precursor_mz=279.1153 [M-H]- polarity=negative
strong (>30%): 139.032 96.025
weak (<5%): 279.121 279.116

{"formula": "C14H17FN2O3", "smiles": "O=C(NCC1(C(=O)O)CCCCC1)c1cncc(F)c1", "instrument": "Bruker timsTOF Pro 2", "collision_energy": "40 eV", "ccs": "164.9"}
